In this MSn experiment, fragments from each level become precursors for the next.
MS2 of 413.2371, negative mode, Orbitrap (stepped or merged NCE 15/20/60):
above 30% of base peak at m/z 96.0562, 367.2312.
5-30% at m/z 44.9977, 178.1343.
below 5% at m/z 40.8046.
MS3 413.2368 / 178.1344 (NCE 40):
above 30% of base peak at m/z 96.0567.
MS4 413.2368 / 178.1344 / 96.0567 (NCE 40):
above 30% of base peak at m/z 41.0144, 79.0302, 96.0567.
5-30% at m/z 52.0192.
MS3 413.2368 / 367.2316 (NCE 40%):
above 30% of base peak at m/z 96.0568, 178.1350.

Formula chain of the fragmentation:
C20H31F2N4O3-, minus C10H15F2NO3 gives C10H16N3-, minus C6H10 gives C4H6N3-
C20H31F2N4O3-, minus CH2O2 gives C19H29F2N4O-
1. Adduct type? [M+HCOO]-
2. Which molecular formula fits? C19H30F2N4O
3. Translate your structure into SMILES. Cc1cn(C2CCCCC2)nc1NC(=O)NC(C)C1CCC(F)(F)CC1
